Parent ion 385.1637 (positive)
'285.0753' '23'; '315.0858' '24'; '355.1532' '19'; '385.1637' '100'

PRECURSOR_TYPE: [M+H]+
Based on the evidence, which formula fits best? C22H24O6
Peak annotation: 355.1532 C21H23O5+, 315.0858 C17H15O6+, 285.0753 C16H13O5+
What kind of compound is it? Phenylpropanoids and polyketides > Tannins > Hydrolyzable tannins
Predicted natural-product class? Shikimates and Phenylpropanoids; Lignans; Dibenzocyclooctadienes lignans
Best-matching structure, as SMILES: COc1c2c(cc3c1-c1c(cc4c(c1OC)OCO4)CC(C)C(C)C3)OCO2
Known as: Schizandrin C
Instrument: Orbitrap ID-X
Collision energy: 20% (normalized)
